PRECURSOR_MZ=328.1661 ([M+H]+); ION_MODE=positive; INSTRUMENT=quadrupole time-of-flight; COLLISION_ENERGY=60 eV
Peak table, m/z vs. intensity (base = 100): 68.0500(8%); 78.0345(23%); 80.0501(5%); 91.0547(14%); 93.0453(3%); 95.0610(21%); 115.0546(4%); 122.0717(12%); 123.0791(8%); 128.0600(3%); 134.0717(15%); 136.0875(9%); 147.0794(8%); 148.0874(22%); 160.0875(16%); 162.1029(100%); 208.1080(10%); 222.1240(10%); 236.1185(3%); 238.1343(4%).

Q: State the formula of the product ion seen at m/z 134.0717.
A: C7H8N3+
Q: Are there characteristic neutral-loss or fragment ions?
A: 91.0547 = benzyl/tropylium
Q: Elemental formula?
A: C18H21N3O3
Q: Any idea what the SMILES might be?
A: COC(=O)C1CCn2c(nnc2C2CCOC2c2ccccc2)C1
Q: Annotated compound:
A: methyl 3-[(2S,3R)-2-phenyloxolan-3-yl]-5H,6H,7H,8H-[1,2,4]triazolo[4,3-a]pyridine-7-carboxylate
